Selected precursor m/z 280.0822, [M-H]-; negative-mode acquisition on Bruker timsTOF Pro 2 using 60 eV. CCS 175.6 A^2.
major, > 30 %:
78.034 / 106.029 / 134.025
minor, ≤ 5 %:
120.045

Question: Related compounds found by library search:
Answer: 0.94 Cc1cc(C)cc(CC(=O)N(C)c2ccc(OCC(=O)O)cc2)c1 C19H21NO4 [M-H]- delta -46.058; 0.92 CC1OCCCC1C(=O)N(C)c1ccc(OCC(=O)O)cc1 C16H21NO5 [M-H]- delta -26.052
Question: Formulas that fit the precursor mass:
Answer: C13H15NO6 (-1.6 ppm), C14H19NOS2 (-4.7 ppm), C10H16FNO7 (-5.7 ppm), C11H14F3NO4 (+7.1 ppm); 25 CHNOPSFCl formulas within 10 ppm
Question: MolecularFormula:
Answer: C13H15NO6
Question: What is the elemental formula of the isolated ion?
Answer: C13H14NO6-
Question: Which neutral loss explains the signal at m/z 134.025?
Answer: C6H10O4
Question: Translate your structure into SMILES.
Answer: COc1ccc(NC(=O)C2COCCO2)c(C(=O)O)c1
Question: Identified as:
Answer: 2-(1,4-dioxane-2-amido)-5-methoxybenzoic acid
